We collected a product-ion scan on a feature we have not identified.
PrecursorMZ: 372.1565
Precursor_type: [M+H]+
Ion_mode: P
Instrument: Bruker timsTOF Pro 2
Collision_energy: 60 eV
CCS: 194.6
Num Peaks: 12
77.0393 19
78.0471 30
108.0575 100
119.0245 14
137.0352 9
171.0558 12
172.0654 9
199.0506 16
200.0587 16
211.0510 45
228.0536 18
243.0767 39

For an [M+H]+ ion, the uncharged species has mass 372.1565 - 1.0073 = 371.1492 Da.
Tolerance 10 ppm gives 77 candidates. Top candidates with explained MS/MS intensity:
C17H26FN3OS2 -2.4 ppm, 93%
C19H21N3O5 +3.0 ppm, 100%
C17H18FN7O2 -3.7 ppm, 100%
C18H22N5O2P -5.1 ppm, 100%
C15H25F3NO4P +5.1 ppm, 97%
Fragment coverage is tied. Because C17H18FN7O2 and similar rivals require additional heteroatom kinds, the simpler C19H21N3O5 is chosen (+3.0 ppm; RDBE 11).
Consistent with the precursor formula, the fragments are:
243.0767 C13H11N2O3+, loss of C6H11NO2
211.0510 C12H7N2O2+, loss of C7H15NO3
200.0587 C11H8N2O2+, loss of C8H14NO3
199.0506 C11H7N2O2+, loss of C8H15NO3
108.0575 C5H6N3+, loss of C14H16O5
78.0471 C6H6+, loss of C13H16N3O5
77.0393 C6H5+, loss of C13H17N3O5; phenyl
Cleaved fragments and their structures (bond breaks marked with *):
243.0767 *C(=O)Nc1ccc(Oc2ccc(OC)cc2)nc1
211.0510 *C(=O)Nc1ccc(Oc2ccc(*)cc2)nc1
200.0587 *Nc1ccc(Oc2ccc(O*)cc2)nc1
199.0506 *Nc1ccc(Oc2ccc(O*)cc2)nc1
Answer: C19H21N3O5, COc1ccc(Oc2ccc(NC(=O)N3CCCC(C(=O)O)C3)cn2)cc1
